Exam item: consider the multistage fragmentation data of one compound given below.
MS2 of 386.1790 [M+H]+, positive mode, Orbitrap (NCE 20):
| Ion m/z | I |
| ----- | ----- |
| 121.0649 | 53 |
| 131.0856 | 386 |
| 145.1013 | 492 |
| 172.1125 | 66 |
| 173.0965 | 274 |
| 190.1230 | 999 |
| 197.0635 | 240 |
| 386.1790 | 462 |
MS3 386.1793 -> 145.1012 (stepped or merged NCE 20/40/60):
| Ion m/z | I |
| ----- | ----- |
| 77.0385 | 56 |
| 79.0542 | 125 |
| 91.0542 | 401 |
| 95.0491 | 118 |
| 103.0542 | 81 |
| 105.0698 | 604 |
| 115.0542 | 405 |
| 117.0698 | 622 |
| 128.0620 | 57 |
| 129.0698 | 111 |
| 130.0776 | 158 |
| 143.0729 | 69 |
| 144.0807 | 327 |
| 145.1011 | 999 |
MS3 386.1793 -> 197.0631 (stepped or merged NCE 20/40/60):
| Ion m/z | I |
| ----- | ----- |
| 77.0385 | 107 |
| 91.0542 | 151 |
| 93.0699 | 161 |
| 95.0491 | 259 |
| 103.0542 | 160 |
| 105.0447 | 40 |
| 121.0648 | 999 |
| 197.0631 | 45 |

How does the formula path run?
C22H28NO3S+ -(C11H15NO3S)-> C11H13+
C22H28NO3S+ -(C12H15NO)-> C10H13O2S+
Formula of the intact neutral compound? C22H27NO3S. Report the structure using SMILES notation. CCS(=O)(=O)c1ccc(C(C)NC(=O)C2(c3cccc(C)c3)CCC2)cc1.
